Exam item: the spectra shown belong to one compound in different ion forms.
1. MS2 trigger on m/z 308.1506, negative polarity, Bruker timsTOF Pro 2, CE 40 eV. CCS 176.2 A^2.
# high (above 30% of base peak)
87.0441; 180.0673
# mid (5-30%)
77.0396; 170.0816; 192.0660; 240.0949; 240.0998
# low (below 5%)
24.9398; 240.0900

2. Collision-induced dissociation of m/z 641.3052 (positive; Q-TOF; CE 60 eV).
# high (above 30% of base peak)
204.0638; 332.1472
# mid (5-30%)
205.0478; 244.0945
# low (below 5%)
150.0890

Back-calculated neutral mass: 309.1579 from 308.1506 as [M-H]-, 309.1580 from 641.3052 as [2M+Na]+.
formula: C16H23NO5
fragments: from the [2M+Na]+ precursor, 332.1472 C16H23NNaO5+, 244.0945 C12H15NNaO3+, 204.0638 C9H11NNaO3+
smiles: COc1cccc(C(=O)NC(C)(C)C(C)(C)C(=O)O)c1OC
name: 3-[(2,3-dimethoxyphenyl)formamido]-2,2,3-trimethylbutanoic acid
